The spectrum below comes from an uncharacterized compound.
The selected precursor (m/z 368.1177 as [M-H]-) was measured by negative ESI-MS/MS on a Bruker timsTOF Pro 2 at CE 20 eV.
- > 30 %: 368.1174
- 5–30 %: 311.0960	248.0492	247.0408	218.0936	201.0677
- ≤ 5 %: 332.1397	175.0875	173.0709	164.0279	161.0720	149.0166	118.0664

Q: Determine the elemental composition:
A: C20H20ClN3O2
Q: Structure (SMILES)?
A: CN1C(=O)CC(C(=O)NC2CC2c2ccccc2Cl)C1c1cccnc1
